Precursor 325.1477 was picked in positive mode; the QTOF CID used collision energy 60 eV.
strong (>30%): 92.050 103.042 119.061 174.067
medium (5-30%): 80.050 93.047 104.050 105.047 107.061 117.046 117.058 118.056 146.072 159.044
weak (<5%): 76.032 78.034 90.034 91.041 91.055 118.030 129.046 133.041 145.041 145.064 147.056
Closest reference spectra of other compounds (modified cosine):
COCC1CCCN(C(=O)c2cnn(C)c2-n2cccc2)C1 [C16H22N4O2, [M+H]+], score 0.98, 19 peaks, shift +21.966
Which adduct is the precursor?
[M+H]+
Monoisotopic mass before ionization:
324.1398
Formulas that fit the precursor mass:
C17H22ClFN2O (-0.1 ppm), C15H18F2N4O2 (+2.0 ppm), C14H28O4S2 (-7.6 ppm); 42 CHNOPSFCl formulas within 10 ppm
Which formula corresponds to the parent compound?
C15H18F2N4O2
Structure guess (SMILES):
Cn1ncc(C(=O)N2CCC(F)(F)C(CO)C2)c1-n1cccc1
What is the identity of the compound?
{4,4-difluoro-1-[1-methyl-5-(1H-pyrrol-1-yl)-1H-pyrazole-4-carbonyl]piperidin-3-yl}methanol
